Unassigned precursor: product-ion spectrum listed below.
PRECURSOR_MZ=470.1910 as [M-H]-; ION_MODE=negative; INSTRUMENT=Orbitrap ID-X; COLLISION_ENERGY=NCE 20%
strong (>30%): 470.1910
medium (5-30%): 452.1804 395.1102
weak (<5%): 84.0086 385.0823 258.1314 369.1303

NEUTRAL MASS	471.1999
NEUTRAL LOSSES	H2O (water) to 452.1804
FORMULA	C27H34ClNO2S
RDBE	11
SMILES	C(C)(C)c1ccc2c(c1)c(SC(C)(C)C)c(CC(C)(C)C(=O)O)n2Cc1ccc(Cl)cc1
